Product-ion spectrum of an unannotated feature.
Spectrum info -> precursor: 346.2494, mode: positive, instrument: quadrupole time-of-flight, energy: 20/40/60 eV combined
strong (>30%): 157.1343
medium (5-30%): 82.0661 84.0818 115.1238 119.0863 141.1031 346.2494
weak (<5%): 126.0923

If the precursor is [M+H]+, then M = 346.2494 - 1.0073 = 345.2421 Da.
Mass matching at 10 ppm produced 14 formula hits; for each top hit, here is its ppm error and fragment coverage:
C20H31N3O2 +1.4 ppm, 100%
C17H32FN3O3 -1.9 ppm, 95%
C13H28FN9O +5.9 ppm, 100%
C17H35N3O2S -8.3 ppm, 95%
C16H27N9 +9.2 ppm, 26%
Fragment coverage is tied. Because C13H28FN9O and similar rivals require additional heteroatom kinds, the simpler C20H31N3O2 is chosen (+1.4 ppm; RDBE 7).
Main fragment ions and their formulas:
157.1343 C8H17N2O+, loss of C12H15NO
141.1031 C7H13N2O+, loss of C13H19NO
126.0923 C7H12NO+, loss of C13H20N2O
119.0863 C9H11+, loss of C11H21N3O2
115.1238 C6H15N2+, loss of C14H17NO2
84.0818 C5H10N+, loss of C15H22N2O2
82.0661 C5H8N+, loss of C15H24N2O2
Annotated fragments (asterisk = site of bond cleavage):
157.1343 *N(C)CC1CCN(C(C)=O)C1
126.0923 *CC1CCN(C(C)=O)C1
119.0863 *Cc1cc(C)cc(C)c1
115.1238 *N(C)CC1CCN(*)C1
Answer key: 3-[(1-acetylpyrrolidin-3-yl)methyl]-1-[1-(3,5-dimethylphenyl)propan-2-yl]-3-methylurea (C20H31N3O2); SMILES CC(=O)N1CCC(CN(C)C(=O)NC(C)Cc2cc(C)cc(C)c2)C1
